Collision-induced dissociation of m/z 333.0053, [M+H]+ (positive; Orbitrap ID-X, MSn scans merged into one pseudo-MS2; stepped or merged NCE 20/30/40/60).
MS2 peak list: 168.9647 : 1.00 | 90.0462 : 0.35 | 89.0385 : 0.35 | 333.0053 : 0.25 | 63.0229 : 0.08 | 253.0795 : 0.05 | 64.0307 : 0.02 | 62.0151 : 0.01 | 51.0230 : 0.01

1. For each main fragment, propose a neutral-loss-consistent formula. 168.9647 C7H6Br+, 90.0462 C7H6+, 89.0385 C7H5+
2. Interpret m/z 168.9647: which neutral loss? C8H8N2S
3. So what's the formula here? C15H13BrN2S
4. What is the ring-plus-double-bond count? 10
5. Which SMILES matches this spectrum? c1cc2nc(SCc3ccc(Br)cc3)[nH]c2cc1C
6. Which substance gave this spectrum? 2-[(4-bromobenzyl)sulfanyl]-5-methyl-1H-benzimidazole
